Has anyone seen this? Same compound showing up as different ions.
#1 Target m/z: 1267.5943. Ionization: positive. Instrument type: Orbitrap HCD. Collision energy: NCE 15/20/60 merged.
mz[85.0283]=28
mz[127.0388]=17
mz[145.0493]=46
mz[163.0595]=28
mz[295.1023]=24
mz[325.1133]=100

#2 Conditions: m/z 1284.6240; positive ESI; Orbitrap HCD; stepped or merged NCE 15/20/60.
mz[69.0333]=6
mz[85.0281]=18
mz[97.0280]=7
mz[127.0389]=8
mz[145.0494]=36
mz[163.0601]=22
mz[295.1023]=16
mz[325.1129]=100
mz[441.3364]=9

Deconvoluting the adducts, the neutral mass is 1266.5870 from 1267.5943 as [M+H]+, 1266.5902 from 1284.6240 as [M+NH4]+.
- What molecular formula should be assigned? C59H94O29
- Assign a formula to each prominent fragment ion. from the [M+NH4]+ precursor, 325.1129 C12H21O10+, 295.1023 C11H19O9+, 163.0601 C6H11O5+, 145.0494 C6H9O4+, 85.0281 C4H5O2+
- Superclass/class: Terpene glycosides
- NPClassifier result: Terpenoids; Triterpenoids
- Candidate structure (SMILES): C1CC2(C(=O)OC3OC(COC4OC(CO)C(O)C(O)C4OC4OC(CO)C(O)C(O)C4O)C(O)C(OC4OC(CO)C(O)C(O)C4O)C3O)CCC3(C)C(=CCC4C5(C)CCC(OC6OCC(O)C(O)C6O)C(C)(C(=O)O)C5CCC43C)C2CC1(C)C
- The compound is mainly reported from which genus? Dianthus
